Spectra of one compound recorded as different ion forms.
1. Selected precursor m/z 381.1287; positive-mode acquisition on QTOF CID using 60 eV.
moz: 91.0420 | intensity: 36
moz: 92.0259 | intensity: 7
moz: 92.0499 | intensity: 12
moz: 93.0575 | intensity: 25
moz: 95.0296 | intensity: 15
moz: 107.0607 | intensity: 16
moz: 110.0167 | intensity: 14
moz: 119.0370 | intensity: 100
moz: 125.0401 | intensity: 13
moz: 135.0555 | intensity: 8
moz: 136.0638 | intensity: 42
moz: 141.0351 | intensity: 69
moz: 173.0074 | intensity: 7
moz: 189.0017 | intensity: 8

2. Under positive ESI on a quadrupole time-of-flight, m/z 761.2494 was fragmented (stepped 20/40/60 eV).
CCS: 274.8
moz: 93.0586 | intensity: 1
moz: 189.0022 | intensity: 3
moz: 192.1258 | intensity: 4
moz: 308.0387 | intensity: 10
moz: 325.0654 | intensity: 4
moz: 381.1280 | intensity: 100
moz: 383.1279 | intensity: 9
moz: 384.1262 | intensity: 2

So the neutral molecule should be 380.1214 from 381.1287 as [M+H]+, 380.1211 from 761.2494 as [2M+H]+.
1. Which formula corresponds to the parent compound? C18H21FN2O4S
2. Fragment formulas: from the [M+H]+ precursor, 119.0370 C7H5NO+; 107.0607 C6H7N2+; 95.0296 C6H4F+; 93.0575 C6H7N+; 91.0420 C6H5N+
3. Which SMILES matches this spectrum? COc1ccc(S(=O)(=O)Nc2ccc(C(=O)NCC(C)C)cc2)c(F)c1
